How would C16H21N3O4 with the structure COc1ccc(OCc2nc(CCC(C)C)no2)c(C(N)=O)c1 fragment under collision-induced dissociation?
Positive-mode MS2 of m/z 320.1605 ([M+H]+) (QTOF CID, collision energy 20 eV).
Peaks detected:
114.092=0.096
125.108=0.515 = C7H13N2+
137.060=0.160 = C8H9O2+
139.087=0.101 = C7H11N2O+
151.040=0.139 = C8H7O3+
162.056=1.000 = C9H8NO2+
180.066=0.184 = C9H10NO3+
190.050=0.243 = C10H8NO3+
208.061=0.715
275.138=0.156 = C15H19N2O3+
303.134=0.541 = C16H19N2O4+
320.161=0.117 = C16H22N3O4+
CCS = 174.2
